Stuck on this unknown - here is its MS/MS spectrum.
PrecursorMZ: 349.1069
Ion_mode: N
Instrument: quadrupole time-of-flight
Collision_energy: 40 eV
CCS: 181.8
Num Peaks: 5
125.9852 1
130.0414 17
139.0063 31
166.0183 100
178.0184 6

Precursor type [M+HCOO]-; M(neutral) = 349.1069 - 44.9982 = 304.1087 Da.
Of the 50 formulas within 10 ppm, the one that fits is C15H17ClN4O (-1.3 ppm, RDBE 9).
So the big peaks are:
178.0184 C8H5ClN3-, loss of C8H13NO3
166.0183 C7H5ClN3-, loss of C9H13NO3
130.0414 C7H4N3-, loss of C9H14ClNO3
Formula C15H17ClN4O - structure O=C(NCCc1cnc2c(Cl)cnn2c1)C1CC=CCC1.
